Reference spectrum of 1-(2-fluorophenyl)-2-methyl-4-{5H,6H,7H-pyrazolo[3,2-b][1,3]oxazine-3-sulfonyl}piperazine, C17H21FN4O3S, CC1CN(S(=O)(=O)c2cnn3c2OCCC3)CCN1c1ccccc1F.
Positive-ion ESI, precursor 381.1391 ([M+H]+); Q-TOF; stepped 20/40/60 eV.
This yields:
peak_mz  Rel. Int. [%]
122.040  7
123.054  5
124.056  10
138.072  16
139.050  10
150.072  14
151.078  9
152.087  65
158.986  14
165.083  6
179.098  8
187.017  38
191.098  4
193.114  30
257.076  11
381.140  100
CCS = 184.6
